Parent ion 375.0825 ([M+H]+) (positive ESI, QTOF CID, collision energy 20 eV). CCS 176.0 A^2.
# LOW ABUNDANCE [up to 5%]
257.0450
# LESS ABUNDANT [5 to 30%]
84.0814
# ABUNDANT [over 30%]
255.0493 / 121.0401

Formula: C17H19BrN4O
Fragments: 255.0493 C11H16BrN2+; 121.0401 C6H5N2O+; 84.0814 C5H10N+
Smiles: O=C(Nc1ccncc1)N1CCCC(Nc2cccc(Br)c2)C1
